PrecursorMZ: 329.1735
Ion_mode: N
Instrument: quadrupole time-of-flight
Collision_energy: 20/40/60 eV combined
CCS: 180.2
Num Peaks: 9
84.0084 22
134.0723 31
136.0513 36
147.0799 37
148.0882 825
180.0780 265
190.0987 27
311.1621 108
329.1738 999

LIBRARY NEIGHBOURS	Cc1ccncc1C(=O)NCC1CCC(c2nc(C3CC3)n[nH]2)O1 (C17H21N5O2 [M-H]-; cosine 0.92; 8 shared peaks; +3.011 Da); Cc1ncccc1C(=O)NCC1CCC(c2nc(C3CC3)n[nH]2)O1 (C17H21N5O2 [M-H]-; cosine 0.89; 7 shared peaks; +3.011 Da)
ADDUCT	[M-H]-
CANDIDATE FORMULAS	C16H22N6O2 (+1.1 ppm), C18H28F2OS (-6.4 ppm), C17H31O2PS (+7.7 ppm), C10H27ClN6O4 (+7.7 ppm); 36 CHNOPSFCl formulas within 10 ppm
FORMULA	C16H22N6O2
PRECURSOR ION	C16H21N6O2-
SMILES	Cc1cnn(C)c1C(=O)NCC1CCC(c2nc(C3CC3)n[nH]2)O1
